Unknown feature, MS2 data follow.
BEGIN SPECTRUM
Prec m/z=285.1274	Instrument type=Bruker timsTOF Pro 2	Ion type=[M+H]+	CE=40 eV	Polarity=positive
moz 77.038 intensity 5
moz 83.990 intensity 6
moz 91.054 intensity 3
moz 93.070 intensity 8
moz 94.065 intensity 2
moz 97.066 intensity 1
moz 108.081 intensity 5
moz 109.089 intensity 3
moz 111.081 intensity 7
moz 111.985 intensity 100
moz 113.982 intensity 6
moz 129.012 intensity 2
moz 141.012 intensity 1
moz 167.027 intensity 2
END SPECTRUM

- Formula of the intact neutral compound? C13H20N2O3S
- Structural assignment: CCOC1CC(O)(CNC(=O)c2cscn2)C1(C)C
